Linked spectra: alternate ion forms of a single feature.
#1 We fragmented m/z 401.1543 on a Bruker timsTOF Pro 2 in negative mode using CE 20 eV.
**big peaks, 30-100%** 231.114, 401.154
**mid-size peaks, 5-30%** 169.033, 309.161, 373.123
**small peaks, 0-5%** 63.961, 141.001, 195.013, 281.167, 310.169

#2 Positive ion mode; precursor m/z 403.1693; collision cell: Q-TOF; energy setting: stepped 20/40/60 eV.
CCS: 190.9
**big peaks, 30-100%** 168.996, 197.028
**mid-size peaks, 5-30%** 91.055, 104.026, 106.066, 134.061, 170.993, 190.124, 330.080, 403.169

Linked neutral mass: 402.1616 from 401.1543 as [M-H]-; 402.1620 from 403.1693 as [M+H]+
From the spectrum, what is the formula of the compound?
C21H26N2O4S
Assign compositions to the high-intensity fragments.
from the [M+H]+ precursor, 330.080 C17H16NO4S+, 197.028 C9H9O3S+, 190.124 C12H16NO+, 168.996 C7H5O3S+, 106.066 C7H8N+
Please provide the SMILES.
CCC(C)NC(=O)c1ccc(CNC(=O)c2ccccc2S(=O)(=O)CC)cc1
